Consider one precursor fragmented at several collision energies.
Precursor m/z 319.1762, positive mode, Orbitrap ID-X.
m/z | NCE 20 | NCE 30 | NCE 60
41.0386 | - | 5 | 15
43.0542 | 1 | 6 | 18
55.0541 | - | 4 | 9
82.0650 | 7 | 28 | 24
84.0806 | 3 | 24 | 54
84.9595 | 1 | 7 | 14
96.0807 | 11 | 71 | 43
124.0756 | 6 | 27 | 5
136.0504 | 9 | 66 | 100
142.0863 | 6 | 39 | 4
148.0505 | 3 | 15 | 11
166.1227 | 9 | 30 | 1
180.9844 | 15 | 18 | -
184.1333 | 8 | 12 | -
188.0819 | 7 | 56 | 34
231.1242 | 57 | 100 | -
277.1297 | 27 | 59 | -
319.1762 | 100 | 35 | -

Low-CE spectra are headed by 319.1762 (C16H23N4O3+); high-CE spectra are headed by 136.0504 (C6H6N3O+).
{"adduct": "[M+H]+", "formula": "C16H22N4O3", "smiles": "CCCOCC(=O)N1CCC(n2c(=O)[nH]c3cccnc32)CC1"}
